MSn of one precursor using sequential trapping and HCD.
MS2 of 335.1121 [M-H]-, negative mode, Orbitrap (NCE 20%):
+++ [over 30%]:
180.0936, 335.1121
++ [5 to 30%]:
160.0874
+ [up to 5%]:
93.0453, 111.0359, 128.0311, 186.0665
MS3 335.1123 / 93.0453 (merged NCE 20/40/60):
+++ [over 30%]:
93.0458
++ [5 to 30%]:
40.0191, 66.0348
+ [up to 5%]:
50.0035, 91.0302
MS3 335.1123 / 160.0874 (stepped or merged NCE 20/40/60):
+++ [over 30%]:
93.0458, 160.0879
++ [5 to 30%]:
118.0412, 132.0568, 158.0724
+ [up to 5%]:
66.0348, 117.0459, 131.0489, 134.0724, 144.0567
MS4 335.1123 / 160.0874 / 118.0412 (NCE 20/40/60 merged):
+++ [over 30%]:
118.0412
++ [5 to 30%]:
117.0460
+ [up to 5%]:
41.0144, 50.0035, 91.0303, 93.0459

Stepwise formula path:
C16H14F3N4O-, minus C11H9F3N2O gives C5H5N2-
C16H14F3N4O-, minus C7H4F3NO gives C9H10N3-, minus C3H6 gives C6H4N3-
{"formula": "C16H15F3N4O", "smiles": "O=C(Nc1cc(F)cc(F)c1)N1CCN(c2ncccc2F)CC1"}
